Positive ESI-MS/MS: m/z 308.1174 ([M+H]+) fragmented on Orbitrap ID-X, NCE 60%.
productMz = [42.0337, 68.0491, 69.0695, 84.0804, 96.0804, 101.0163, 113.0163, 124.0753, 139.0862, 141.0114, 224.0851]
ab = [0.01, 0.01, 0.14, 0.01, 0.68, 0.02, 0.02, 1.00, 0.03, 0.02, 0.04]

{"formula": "C13H17N5O2S", "name": "2-[2-(3-methyl-1,2,4-oxadiazol-5-yl)piperidin-1-yl]-N-(1,3-thiazol-2-yl)acetamide", "smiles": "Cc1noc(C2CCCCN2CC(=O)Nc2nccs2)n1"}
